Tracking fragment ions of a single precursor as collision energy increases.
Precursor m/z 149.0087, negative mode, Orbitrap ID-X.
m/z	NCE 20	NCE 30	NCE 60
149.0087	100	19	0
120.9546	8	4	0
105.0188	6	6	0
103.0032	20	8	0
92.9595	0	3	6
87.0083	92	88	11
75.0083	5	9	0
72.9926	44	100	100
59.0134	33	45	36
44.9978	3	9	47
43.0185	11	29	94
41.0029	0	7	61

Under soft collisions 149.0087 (C4H5O6-) leads; under hard collisions 72.9926 (C2HO3-) leads.
Q: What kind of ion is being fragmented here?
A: [M-H]-
Q: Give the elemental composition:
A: C4H6O6
Q: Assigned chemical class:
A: Carbohydrates and carbohydrate conjugates
Q: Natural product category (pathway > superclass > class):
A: Fatty acids; Fatty Acids and Conjugates
Q: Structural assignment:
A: O=C(O)C(O)C(O)C(=O)O
Q: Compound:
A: Tartaric acid
Q: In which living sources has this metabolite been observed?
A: Punica granatum, Vitis vinifera and 4 more
